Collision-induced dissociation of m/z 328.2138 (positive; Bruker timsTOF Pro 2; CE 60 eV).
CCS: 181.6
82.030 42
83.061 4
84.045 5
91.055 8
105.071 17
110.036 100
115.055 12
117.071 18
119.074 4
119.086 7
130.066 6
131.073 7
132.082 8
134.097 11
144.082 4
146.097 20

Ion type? [M+H]+. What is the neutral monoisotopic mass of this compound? 327.2059. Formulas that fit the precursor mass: C18H25N5O (+1.9 ppm), C14H30FNO6 (+2.5 ppm), C17H30ClN3O (-3.7 ppm), C17H29NO5 (+6.0 ppm), C15H31F2NO2S (+6.6 ppm); 17 CHNOPSFCl formulas within 10 ppm. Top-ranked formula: C18H25N5O. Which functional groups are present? amide, tertiary amine, benzene ring. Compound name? 1-methyl-N-[3-methyl-2-(1,2,3,4-tetrahydroisoquinolin-2-yl)butyl]-1H-1,2,3-triazole-4-carboxamide. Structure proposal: CC(C)C(CNC(=O)c1cn(C)nn1)N1CCc2ccccc2C1.
